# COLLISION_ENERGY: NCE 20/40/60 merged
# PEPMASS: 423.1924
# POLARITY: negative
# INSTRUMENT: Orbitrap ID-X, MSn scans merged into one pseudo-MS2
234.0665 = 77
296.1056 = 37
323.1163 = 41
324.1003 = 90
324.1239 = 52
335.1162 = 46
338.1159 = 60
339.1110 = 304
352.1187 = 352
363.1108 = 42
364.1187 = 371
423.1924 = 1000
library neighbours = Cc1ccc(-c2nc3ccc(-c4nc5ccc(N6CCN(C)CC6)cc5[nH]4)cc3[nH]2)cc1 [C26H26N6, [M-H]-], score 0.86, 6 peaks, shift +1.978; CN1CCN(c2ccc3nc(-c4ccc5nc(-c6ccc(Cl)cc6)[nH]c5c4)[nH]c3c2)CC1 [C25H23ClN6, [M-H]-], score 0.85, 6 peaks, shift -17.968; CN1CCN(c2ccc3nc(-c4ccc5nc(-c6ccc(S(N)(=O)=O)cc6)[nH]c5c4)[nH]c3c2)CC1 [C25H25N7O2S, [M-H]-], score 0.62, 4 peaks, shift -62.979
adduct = [M-H]-
candidate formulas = C22H30F2N2O2S (+0.2 ppm), C24H34ClFOS (-1.5 ppm), C25H32N2S2 (-2.4 ppm), C18H34Cl2N4O3 (-2.6 ppm), C25H24N6O (-3.5 ppm); 64 CHNOPSFCl formulas within 5 ppm
formula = C25H24N6O
smiles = CN1CCN(c2ccc3nc(-c4ccc5nc(-c6cccc(O)c6)[nH]c5c4)[nH]c3c2)CC1
name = meta-Hoechst
